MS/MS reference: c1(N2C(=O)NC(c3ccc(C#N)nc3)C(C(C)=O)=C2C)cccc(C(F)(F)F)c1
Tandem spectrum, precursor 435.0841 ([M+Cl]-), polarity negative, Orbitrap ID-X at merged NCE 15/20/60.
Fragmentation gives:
399.1058 7 C20H14F3N4O2-
356.0999 100 C19H13F3N3O-
312.0734 5
310.0595 2 C17H7F3N3-
169.0405 2
160.0374 8 C7H5F3N-
103.0297 18 C6H3N2-
41.9981 5 CNO-
